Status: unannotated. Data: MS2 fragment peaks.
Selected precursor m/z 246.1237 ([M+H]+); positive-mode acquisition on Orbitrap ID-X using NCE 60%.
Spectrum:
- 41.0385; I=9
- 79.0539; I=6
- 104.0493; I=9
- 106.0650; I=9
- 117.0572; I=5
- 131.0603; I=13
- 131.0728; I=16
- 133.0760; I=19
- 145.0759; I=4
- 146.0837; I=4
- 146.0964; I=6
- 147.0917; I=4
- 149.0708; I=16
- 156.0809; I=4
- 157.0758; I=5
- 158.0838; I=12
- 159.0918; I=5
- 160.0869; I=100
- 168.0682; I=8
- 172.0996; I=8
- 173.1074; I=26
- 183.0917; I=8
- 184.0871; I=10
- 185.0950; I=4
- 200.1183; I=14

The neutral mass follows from [M+H]+ as 246.1237 - 1.0073 = 245.1164 Da.
6 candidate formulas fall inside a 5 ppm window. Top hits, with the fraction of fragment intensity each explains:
C13H15N3O2 0.0 ppm, 100%
C8H16ClN7 +3.5 ppm, 12%
C10H16FN3O3 -4.7 ppm, 7%
For C13H15N3O2, m/z 160.0869 corresponds to C9H10N3+; C8H16ClN7 offers no such fragment.
Result: C13H15N3O2 explains the most MS/MS signal at 0.0 ppm, RDBE 8.
Fragment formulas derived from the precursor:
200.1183 C12H14N3+, loss of formic acid (or H2O + CO) (CH2O2)
184.0871 C11H10N3+, loss of C2H6O2
183.0917 C12H11N2+, loss of CH5NO2
160.0869 C9H10N3+, loss of C4H6O2
158.0838 C10H10N2+, loss of C3H6NO2
131.0603 C8H7N2+, loss of C5H9NO2
41.0385 C3H5+, loss of C10H11N3O2
Best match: Cc1cc(C)c2c(C3CC3)nn(CC(=O)O)c2n1 [C13H15N3O2]
